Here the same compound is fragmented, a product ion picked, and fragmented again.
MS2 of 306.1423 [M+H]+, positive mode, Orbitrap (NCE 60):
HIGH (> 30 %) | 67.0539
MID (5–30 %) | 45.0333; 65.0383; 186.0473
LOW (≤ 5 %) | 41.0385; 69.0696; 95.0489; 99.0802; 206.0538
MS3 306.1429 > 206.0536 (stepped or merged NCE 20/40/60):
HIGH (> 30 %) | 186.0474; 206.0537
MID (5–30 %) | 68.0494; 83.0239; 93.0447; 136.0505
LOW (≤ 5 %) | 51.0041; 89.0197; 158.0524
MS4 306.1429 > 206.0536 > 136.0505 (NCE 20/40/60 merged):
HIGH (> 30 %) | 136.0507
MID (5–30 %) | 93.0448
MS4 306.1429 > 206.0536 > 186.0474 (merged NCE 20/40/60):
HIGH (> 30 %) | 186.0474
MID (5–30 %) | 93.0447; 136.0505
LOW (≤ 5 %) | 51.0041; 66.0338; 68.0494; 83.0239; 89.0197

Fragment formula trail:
C13H19F3N3O2+ -(C6H12O)-> C7H7F3N3O+ -(CHF3)-> C6H6N3O+
C13H19F3N3O2+ -(C6H12O)-> C7H7F3N3O+ -(FH)-> C7H6F2N3O+
Question: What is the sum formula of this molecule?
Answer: C13H18F3N3O2
Question: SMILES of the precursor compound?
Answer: COCC1(C(=O)Nc2c(C)c(C(F)(F)F)nn2C)CCC1
